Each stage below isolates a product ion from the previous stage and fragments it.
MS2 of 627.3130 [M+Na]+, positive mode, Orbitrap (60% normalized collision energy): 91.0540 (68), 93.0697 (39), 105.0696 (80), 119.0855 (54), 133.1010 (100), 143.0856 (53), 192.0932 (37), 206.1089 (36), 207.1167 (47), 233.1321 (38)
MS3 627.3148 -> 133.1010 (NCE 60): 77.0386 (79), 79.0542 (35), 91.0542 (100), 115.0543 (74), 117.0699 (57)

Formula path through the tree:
C33H48NaO10+ -(C23H35NaO10)-> C10H13+
FORMULA: C33H48O10
CLASS: Diterpenoids
SMILES: C=C1C(OC(C)=O)CCC2(C)C(OC(C)=O)C(OC(C)=O)C3=C(C)CC(OC(=O)C(C)CC)C(C(OC(C)=O)C12)C3(C)C
